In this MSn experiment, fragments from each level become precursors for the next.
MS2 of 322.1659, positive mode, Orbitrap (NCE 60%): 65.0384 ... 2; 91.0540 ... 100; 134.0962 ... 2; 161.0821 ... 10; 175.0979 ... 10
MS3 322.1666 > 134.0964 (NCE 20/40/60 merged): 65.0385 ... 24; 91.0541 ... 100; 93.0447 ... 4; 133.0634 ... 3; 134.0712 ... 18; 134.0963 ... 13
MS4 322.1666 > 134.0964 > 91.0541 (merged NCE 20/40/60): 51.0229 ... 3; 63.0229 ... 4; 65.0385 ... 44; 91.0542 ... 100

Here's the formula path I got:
C18H20N5O+ -(C9H8N4O)-> C9H12N+ -(C2H5N)-> C7H7+
{"adduct": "[M+H]+", "formula": "C18H19N5O", "smiles": "Cn1c(N2CCN(Cc3ccccc3)C(=O)C2)nc2cccnc21"}
